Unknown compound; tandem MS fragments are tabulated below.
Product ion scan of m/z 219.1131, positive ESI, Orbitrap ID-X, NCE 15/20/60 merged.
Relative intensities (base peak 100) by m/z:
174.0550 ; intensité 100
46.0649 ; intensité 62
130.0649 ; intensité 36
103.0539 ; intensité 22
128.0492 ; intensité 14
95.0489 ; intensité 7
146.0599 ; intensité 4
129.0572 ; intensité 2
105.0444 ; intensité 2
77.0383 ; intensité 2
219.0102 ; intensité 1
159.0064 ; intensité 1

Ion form [M+H]+; neutral M computed as 219.1131 - 1.0073 = 218.1058.
A 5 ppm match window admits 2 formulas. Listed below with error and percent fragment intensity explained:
C12H14N2O2 +1.4 ppm, 99%
C9H15FN2O3 -3.9 ppm, 27%
For C12H14N2O2, m/z 174.0550 corresponds to C10H8NO2+; C9H15FN2O3 offers no such fragment.
Top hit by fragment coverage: C12H14N2O2 [+1.4 ppm, RDBE 7]
Annotated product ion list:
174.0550 C10H8NO2+, loss of dimethylamine or ethylamine (C2H7N)
146.0599 C9H8NO+, loss of C3H7NO
130.0649 C9H8N+, loss of C3H7NO2; indolylmethyl (quinolinium)
128.0492 C9H6N+, loss of C3H9NO2
46.0649 C2H8N+, loss of C10H7NO2
Here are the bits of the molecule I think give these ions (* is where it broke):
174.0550 *Cc1c[nH]c2ccc(C(=O)O)cc12
146.0599 *C(=O)c1ccc2[nH]cc(*)c2c1
130.0649 *Cc1c[nH]c2ccc(*)cc12
128.0492 *Cc1c[nH]c2ccc(*)cc12
State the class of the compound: Organoheterocyclic compounds > Indoles and derivatives
Candidate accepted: CN(C)Cc1c[nH]c2ccc(C(=O)O)cc12, C12H14N2O2.
